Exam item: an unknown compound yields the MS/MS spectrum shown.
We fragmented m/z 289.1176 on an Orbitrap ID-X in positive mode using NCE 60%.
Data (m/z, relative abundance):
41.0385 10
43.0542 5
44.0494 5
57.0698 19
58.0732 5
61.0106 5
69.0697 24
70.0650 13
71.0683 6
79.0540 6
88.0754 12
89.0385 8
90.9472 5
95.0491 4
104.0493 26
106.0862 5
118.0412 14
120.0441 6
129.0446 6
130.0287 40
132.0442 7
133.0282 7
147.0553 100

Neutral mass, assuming [M+H-H2O]+: 289.1176 + 17.0033 = 306.1209 Da.
Note: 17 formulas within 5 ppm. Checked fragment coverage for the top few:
C9H19N6O4P +1.1 ppm, 80%
C13H20F2N2O2S -1.5 ppm, 78%
C15H18N2O5 -2.2 ppm, 94%
C7H20ClFN6O4 -3.2 ppm, 69%
In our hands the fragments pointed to C15H18N2O5: -2.2 ppm, RDBE 8.
The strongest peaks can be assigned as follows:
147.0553 C8H7N2O+, loss of C7H10O3
130.0287 C8H4NO+, loss of C7H13NO3
104.0493 C7H6N+, loss of C8H11NO4
69.0697 C5H9+, loss of C10H8N2O4
57.0698 C4H9+, loss of C11H8N2O4; butyl cation
Ontology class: Benzoic acids and derivatives
The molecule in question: IDE1 (C15H18N2O5), SMILES O=C(O)CCCCCC(=O)NN=Cc1ccccc1C(=O)O.
